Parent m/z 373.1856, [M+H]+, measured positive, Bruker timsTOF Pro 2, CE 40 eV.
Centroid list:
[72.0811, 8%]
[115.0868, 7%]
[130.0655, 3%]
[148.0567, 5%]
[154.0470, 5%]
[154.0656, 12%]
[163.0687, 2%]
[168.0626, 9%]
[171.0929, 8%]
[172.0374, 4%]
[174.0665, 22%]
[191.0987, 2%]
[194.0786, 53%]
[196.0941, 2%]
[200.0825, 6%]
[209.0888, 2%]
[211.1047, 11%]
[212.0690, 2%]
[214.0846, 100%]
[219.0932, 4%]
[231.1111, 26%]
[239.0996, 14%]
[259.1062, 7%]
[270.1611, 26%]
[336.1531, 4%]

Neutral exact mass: 372.1773. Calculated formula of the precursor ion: C17H24F3N4O2+. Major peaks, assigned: 259.1062 C12H14F3N2O+; 239.0996 C12H13F2N2O+; 231.1111 C11H14F3N2+; 214.0846 C11H11F3N+; 211.1047 C11H13F2N2+; 172.0374 C8H5F3N+; 115.0868 C5H11N2O+; 72.0811 C4H10N+. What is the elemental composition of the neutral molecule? C17H23F3N4O2. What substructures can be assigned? amide, aniline nitrogen, urea, benzene ring, pyrrolidine, trifluoromethyl. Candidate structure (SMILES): CCCC(NC(N)=O)C(=O)NC1CCN(c2ccccc2C(F)(F)F)C1. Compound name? (2R)-2-(carbamoylamino)-N-{1-[2-(trifluoromethyl)phenyl]pyrrolidin-3-yl}pentanamide.
